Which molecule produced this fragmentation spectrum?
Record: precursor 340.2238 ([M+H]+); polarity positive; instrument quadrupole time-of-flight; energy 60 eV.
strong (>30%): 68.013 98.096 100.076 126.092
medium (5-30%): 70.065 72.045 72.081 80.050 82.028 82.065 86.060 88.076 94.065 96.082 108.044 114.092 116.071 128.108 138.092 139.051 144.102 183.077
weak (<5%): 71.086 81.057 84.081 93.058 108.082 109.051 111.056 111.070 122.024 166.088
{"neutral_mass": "339.2158", "precursor_ion": "C17H30N3O4+", "fragments": "126.092 C7H12NO+; 100.076 C5H10NO+; 98.096 C6H12N+; 70.065 C4H8N+; 68.013 C3H2NO+", "diagnostic_ions": "100.076 = methylene-morpholinium", "formula": "C17H29N3O4", "rdbe": "5", "groups": "amide; alcohol; tertiary amine; morpholine", "smiles": "CCC(CC)c1cc(C(=O)N(C)CC(O)CN2CCOCC2)on1"}
